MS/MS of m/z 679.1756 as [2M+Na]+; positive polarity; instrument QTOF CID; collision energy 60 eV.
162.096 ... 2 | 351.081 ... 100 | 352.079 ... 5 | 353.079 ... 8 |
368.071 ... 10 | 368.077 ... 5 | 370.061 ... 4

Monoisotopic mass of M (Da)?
328.0915
Provide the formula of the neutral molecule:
C14H20N2O3S2
What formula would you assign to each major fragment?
351.081 C14H20N2NaO3S2+
Structural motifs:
amide; sulfonamide; thioether; benzene ring
What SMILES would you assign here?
S1CCN(S(=O)(=O)CCNC(=O)c2cccc(C)c2)CC1
